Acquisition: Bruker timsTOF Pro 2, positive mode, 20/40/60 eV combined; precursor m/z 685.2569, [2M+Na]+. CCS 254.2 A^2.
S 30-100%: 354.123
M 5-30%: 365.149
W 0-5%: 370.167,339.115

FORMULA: C17H18FN3O3
FRAGMENTS: 354.123 C17H18FN3NaO3+
